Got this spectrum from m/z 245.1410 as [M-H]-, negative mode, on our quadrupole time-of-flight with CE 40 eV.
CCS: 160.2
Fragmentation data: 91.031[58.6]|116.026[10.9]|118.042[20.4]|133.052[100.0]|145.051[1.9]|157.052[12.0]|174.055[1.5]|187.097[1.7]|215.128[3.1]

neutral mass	246.1481
formula	C13H18N4O
rdbe	7
smiles	N#Cc1ccc(NC(CO)CC2CCC2)nc1N
